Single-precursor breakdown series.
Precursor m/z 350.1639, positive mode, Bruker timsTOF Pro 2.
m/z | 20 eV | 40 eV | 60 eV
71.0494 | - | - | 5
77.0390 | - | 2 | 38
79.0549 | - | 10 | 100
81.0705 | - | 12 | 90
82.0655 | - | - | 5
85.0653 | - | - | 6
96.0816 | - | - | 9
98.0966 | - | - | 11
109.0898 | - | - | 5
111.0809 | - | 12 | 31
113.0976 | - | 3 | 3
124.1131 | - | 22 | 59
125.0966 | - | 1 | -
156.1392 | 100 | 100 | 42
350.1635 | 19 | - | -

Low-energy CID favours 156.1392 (C9H18NO+), whereas high-energy CID favours 79.0549 (C6H7+).
Which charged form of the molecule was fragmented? [M+H]+
Assign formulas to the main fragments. 156.1392 C9H18NO+; 124.1131 C8H14N+; 111.0809 C7H11O+; 98.0966 C6H12N+; 81.0705 C6H9+; 79.0549 C6H7+; 77.0390 C6H5+
What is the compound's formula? C18H24ClN3O2
Proper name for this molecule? 1-{2-[3-(3-chlorophenyl)-1,2,4-oxadiazol-5-yl]ethyl}-3-(methoxymethyl)azepane
Enter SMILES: COCC1CCCCN(CCc2nc(-c3cccc(Cl)c3)no2)C1
